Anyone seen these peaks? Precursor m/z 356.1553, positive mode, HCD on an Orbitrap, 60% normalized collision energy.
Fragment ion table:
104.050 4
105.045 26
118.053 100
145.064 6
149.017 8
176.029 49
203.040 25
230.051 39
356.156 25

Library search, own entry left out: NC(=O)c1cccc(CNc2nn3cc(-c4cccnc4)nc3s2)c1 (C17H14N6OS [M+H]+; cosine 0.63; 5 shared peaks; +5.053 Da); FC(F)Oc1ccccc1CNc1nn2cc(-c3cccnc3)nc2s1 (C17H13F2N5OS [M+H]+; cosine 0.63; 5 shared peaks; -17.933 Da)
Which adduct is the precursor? [M+H]+
Deduce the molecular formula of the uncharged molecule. C18H21N5OS
Which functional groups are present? pyridine, morpholine, imidazole
Structure, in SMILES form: c1cncc(-c2cn3nc(N4CCOC5(CCCCC5)C4)sc3n2)c1
